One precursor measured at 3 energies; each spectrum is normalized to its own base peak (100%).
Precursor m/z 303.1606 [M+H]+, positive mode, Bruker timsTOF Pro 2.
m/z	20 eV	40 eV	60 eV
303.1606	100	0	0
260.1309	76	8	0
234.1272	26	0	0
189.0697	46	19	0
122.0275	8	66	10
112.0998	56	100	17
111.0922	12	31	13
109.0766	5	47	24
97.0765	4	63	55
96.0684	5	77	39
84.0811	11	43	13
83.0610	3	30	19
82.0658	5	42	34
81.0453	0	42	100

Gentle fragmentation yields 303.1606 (C11H23N6O2S+) as the main ion, while stronger fragmentation makes 81.0453 (C4H5N2+) the main ion.
Q: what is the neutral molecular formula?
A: C11H22N6O2S
Q: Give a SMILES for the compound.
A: CN(C)C1CN(CCNS(C)(=O)=O)CC1n1ccnn1
Q: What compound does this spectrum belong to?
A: N-{2-[(3R,4S)-3-(dimethylamino)-4-(1H-1,2,3-triazol-1-yl)pyrrolidin-1-yl]ethyl}methanesulfonamide
